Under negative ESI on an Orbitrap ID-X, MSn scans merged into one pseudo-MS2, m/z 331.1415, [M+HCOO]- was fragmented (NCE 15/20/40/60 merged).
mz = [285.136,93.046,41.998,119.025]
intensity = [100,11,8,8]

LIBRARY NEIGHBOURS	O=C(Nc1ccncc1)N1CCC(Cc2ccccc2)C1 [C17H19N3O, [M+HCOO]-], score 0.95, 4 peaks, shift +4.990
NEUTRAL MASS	286.1430
CANDIDATE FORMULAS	C15H18N4O2 (+1.1 ppm), C10H21F3N4S (-2.1 ppm), C12H19FN4O3 (-2.9 ppm), C10H19ClN8 (+4.1 ppm); 11 CHNOPSFCl formulas within 5 ppm
FORMULA	C15H18N4O2
FRAGMENTS	285.136 C15H17N4O2-, 93.046 C5H5N2-, 41.998 CNO-
DIAGNOSTIC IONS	41.998 = cyanate
SMILES	Cn1cc(C(=O)Nc2ccncc2)c(C2CCOCC2)n1
